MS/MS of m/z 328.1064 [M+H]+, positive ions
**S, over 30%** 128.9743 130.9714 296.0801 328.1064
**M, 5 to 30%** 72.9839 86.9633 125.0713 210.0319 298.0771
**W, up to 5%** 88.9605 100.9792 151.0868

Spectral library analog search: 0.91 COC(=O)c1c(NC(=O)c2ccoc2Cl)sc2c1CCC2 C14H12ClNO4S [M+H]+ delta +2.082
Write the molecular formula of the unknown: C14H18ClN3O4
Annotate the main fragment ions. 296.0801 C13H15ClN3O3+; 210.0319 C10H9ClNO2+; 151.0868 C8H11N2O+; 128.9743 C5H2ClO2+; 125.0713 C6H9N2O+; 72.9839 C3H2Cl+
Compound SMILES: COCCN1C(=O)NC2CN(C(=O)c3ccoc3Cl)CCC21
Instrument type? Bruker timsTOF Pro 2
Which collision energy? 20/40/60 eV combined
Collision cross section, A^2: 163.9
